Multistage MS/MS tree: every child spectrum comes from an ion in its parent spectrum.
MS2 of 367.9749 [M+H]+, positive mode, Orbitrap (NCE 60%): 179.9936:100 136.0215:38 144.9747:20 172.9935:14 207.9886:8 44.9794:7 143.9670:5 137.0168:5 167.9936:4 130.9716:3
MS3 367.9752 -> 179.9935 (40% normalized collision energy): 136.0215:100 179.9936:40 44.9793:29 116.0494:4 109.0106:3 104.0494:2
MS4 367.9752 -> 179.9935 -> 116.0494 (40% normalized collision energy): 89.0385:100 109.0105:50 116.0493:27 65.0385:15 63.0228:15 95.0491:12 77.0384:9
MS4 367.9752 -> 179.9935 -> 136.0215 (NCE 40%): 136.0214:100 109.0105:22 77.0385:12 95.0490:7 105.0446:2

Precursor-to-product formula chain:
C14H11ClN3OS3+ -(C6H5ClN2OS)-> C8H6NS2+ -(CS)-> C7H6NS+
What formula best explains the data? C14H10ClN3OS3. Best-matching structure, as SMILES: O=C(CSc1nc2ccccc2s1)NN=Cc1ccc(Cl)s1. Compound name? 2-(1,3-benzothiazol-2-ylsulfanyl)-N'-[(E)-(5-chlorothiophen-2-yl)methylidene]acetohydrazide.
